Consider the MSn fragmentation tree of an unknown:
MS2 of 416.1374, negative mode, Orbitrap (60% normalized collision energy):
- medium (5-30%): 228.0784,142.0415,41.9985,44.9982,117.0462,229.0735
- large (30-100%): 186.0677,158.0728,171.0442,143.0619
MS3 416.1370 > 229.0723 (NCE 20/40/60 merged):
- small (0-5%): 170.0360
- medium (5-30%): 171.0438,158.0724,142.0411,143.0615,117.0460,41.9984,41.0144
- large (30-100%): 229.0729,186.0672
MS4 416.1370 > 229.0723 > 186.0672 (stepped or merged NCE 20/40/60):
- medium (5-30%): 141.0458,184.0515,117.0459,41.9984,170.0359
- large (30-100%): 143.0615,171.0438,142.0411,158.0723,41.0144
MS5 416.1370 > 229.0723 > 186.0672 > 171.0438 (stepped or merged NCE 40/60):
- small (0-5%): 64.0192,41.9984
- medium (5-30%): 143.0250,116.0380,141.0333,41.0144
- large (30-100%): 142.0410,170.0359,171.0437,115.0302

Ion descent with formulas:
C22H18N5O4- -(C11H9NO2)-> C11H9N4O2- -(CHNO)-> C10H8N3O- -(CH3)-> C9H5N3O-
How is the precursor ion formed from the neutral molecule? [M-H]-. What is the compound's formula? C22H19N5O4. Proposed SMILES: CC1(c2cccc(-c3noc(CN4CCc5ccccc5C4=O)n3)c2)NC(=O)NC1=O.
